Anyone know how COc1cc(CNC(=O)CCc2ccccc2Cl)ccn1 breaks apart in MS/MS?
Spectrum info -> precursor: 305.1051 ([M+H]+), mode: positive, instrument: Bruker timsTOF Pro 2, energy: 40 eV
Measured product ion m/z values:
mass/charge,Abundance,annotation
80.050,168,C5H6N+
94.066,185,C6H8N+
103.055,171,C8H7+
110.061,387,C6H8NO+
122.061,270,C7H8NO+
125.016,351,C7H6Cl+
137.072,999,C7H9N2O+
139.031,877,C8H8Cl+
139.087,182,C7H11N2O+
150.056,308,C8H8NO2+
305.106,470,C16H18ClN2O2+
